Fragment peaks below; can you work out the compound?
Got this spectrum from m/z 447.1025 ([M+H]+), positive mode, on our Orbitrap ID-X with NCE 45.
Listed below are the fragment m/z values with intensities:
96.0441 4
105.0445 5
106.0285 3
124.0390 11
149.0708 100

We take [M+H]+, so the intact neutral weighs 447.1025 - 1.0073 = 446.0952 Da.
The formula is C20H23BrN4O3 (-0.3 ppm, RDBE 11).
So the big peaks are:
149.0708 C8H9N2O+, loss of C12H15BrN2O2
124.0390 C6H6NO2+, loss of C14H18BrN3O
105.0445 C6H5N2+, loss of C14H19BrN2O3
96.0441 C5H6NO+, loss of C15H18BrN3O2
Structural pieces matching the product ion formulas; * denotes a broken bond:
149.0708 *CCNC(=O)c1ccccn1
Compound: O=C(NCCN1CCN(C(=O)COc2ccc(Br)cc2)CC1)c1ccccn1; Formula: C20H23BrN4O3
